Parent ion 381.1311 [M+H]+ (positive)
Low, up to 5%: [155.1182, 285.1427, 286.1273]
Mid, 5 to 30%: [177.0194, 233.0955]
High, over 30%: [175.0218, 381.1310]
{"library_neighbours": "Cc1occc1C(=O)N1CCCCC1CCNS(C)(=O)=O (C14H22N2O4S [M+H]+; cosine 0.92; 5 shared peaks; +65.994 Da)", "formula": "C18H24N2O3S2", "precursor_ion": "C18H25N2O3S2+", "name": "N-{2-[1-(5-methyl-1-benzothiophene-2-carbonyl)piperidin-2-yl]ethyl}methanesulfonamide", "smiles": "Cc1ccc2sc(C(=O)N3CCCCC3CCNS(C)(=O)=O)cc2c1", "instrument": "Bruker timsTOF Pro 2", "collision_energy": "20 eV", "ccs": "188.1"}
